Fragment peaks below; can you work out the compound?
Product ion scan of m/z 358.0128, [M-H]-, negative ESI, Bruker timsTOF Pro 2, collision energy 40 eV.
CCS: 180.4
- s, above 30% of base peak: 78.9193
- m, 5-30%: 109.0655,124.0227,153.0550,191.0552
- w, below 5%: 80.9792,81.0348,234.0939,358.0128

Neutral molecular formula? C14H18BrNO3S
Write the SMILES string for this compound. CN(Cc1csc(Br)c1)C(=O)C1CCCC(C(=O)O)C1
